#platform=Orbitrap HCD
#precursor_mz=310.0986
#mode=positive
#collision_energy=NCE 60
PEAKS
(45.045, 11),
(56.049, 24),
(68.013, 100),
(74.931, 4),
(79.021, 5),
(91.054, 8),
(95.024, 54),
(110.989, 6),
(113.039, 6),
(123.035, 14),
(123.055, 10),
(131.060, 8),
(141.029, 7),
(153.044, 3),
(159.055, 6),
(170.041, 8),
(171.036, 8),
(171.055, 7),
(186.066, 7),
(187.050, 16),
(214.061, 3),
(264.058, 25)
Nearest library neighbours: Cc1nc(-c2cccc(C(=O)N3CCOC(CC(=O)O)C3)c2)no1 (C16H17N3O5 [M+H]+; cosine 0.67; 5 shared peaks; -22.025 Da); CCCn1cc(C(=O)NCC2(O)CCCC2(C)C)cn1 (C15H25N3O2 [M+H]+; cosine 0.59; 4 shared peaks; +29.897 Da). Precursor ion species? [M+H]+. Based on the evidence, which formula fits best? C14H13F2N3O3. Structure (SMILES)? CCOc1cc(C(=O)Nc2cccc(OC(F)F)c2)ncn1. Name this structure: N-[3-(difluoromethoxy)phenyl]-6-ethoxypyrimidine-4-carboxamide.
